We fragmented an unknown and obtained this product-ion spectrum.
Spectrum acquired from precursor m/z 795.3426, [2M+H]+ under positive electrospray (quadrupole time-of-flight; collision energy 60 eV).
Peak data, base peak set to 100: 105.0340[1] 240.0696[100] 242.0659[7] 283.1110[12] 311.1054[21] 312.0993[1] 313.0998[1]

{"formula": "C18H27N3O5S", "groups": "amide, sulfonamide, benzene ring, morpholine", "smiles": "c1(C(=O)N(C)CC(=O)N2CCOCC2)ccc(S(=O)(=O)N(CC)CC)cc1"}
